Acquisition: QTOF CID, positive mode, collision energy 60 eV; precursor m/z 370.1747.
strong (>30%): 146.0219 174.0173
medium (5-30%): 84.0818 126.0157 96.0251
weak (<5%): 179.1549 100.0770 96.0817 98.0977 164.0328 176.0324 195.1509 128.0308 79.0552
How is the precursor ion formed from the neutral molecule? [M+H]+
Possible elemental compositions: C11H22F3N9S (+0.9 ppm), C18H22F3N3O2 (+2.7 ppm), C12H24F5N3O4 (-3.5 ppm), C16H27N5OS2 (+4.7 ppm); 64 CHNOPSFCl formulas within 10 ppm
Empirical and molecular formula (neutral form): C18H22F3N3O2
Annotate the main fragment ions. 174.0173 C7H3F3NO+, 146.0219 C6H3F3N+, 84.0818 C5H10N+
Compound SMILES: O=C1CCCCN1CC1CCN(C(=O)c2ccc(C(F)(F)F)nc2)CC1
